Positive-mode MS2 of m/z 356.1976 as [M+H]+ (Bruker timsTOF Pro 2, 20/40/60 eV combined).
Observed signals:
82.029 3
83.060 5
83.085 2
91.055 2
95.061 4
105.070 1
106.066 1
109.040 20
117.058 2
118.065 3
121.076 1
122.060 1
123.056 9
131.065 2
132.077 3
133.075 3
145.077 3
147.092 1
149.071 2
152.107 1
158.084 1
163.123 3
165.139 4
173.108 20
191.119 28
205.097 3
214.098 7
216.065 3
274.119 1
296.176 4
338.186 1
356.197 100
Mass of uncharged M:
355.1896
Anyone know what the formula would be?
C20H25N3O3
What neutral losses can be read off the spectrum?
C2H4O2 (acetic acid) to 296.176
Double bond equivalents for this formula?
10
Which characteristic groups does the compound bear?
carboxylic acid, amide, benzene ring, pyrazole
Compound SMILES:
O=C(O)CCc1ccc(NC(=O)c2cn(C)nc2C2CCCCC2)cc1
Identify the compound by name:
3-[4-(3-cyclohexyl-1-methyl-1H-pyrazole-4-amido)phenyl]propanoic acid
